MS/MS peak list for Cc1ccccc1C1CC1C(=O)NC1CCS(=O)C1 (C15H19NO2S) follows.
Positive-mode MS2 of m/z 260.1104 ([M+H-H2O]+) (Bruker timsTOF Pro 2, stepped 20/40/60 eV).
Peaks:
major [over 30%] | 115.0548 [C9H7+]; 116.0618 [C9H8+]; 131.0859 [C10H11+]; 141.0704 [C11H9+]; 144.0575 [C10H8O+]; 159.0812 [C11H11O+]
moderate [5 to 30%] | 91.0544 [C7H7+]; 102.0374 [C4H8NS+]; 129.0700 [C10H9+]; 260.1097 [C15H18NOS+]
minor [up to 5%] | 85.0108 [C4H5S+]; 105.0699 [C8H9+]
Collision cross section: 160.1
